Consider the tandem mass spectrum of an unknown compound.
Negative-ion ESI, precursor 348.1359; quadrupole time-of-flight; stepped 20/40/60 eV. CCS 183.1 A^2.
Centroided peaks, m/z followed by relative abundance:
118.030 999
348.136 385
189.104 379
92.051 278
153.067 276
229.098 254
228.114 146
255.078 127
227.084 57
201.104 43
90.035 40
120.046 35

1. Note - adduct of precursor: [M-H]-
2. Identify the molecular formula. C20H19N3O3
3. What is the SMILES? c1cccc2onc(CC(=O)N3CCCC3C(=O)Nc3ccccc3)c12
